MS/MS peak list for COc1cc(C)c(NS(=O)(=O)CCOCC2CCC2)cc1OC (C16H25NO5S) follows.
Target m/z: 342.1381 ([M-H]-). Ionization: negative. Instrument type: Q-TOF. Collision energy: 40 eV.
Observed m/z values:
83.0510:4 85.0663:7 107.0379:5 135.0327:13 136.0406:13 150.0566:17 177.0600:12 198.0236:3 226.0182:8 284.0588:2 284.0942:4 312.0913:100
